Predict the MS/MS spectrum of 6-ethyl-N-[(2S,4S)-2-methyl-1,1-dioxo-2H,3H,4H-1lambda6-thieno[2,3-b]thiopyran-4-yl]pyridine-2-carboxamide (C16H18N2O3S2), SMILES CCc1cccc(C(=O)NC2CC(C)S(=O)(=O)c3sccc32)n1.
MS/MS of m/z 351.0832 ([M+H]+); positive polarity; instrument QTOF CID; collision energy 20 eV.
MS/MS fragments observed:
major (>30%): 151.087 / 351.084 | moderate (5-30%): 134.061 / 136.035 / 137.043 / 156.978 / 201.005 | minor (<5%): 106.066 / 203.118
